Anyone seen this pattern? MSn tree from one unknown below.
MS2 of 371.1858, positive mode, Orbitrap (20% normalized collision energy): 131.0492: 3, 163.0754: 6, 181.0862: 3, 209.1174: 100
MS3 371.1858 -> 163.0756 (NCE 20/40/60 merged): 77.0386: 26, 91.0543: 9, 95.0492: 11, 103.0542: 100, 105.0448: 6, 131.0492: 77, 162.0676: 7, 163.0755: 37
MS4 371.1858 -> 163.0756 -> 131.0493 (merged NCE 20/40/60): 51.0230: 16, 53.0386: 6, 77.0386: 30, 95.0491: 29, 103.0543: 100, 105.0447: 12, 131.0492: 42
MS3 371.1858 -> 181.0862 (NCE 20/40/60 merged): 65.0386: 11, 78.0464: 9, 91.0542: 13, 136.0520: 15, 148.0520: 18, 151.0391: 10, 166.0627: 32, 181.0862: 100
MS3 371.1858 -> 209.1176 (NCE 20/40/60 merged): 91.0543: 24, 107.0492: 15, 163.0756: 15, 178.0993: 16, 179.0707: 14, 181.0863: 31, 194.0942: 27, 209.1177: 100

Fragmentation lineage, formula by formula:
C22H27O5+ -(C12H16O3)-> C10H11O2+ -(CH4O)-> C9H7O+
C22H27O5+ -(C12H14O2)-> C10H13O3+
C22H27O5+ -(C10H10O2)-> C12H17O3+
{"adduct": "[M+H-H2O]+", "formula": "C22H28O6", "smiles": "COc1cc(C=CCO)ccc1OC(C)Cc1cc(OC)c(OC)c(OC)c1"}
